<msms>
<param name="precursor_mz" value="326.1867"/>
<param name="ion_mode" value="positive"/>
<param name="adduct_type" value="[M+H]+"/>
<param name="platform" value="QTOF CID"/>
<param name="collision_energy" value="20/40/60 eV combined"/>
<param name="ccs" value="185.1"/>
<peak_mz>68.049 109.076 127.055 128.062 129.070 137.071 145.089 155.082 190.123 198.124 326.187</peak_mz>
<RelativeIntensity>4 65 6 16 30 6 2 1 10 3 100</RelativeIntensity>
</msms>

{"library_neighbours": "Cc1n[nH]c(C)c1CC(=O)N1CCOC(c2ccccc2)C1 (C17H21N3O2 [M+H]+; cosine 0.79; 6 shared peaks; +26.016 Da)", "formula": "C19H23N3O2", "smiles": "Cc1n[nH]c(C)c1CC(=O)N1CCOC2(CCc3ccccc32)C1", "name": "1-{2,3-dihydrospiro[indene-1,2'-morpholin]-4'-yl}-2-(3,5-dimethyl-1H-pyrazol-4-yl)ethan-1-one"}
